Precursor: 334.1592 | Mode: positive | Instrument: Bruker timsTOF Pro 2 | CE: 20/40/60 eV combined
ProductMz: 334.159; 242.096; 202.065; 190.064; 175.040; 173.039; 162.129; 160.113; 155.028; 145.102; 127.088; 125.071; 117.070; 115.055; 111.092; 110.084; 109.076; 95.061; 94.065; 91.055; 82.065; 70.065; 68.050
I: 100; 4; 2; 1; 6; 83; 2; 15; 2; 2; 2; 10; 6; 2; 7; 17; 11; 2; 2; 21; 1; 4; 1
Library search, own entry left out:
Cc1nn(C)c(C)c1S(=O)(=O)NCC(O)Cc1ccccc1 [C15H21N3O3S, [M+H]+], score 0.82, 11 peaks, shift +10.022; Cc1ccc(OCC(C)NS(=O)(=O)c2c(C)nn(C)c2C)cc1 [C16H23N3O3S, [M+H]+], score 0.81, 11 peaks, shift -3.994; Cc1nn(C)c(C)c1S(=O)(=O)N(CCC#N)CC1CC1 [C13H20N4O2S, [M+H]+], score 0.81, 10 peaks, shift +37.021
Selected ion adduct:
[M+H]+
Neutral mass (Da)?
333.1511
Molecular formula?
C17H23N3O2S
Indicative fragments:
91.055 = benzyl/tropylium; 70.065 = pyrrolinium (proline/pyrrolidine immonium)
Which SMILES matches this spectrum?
Cc1nn(C)c(C)c1S(=O)(=O)N1CCCC1Cc1ccccc1
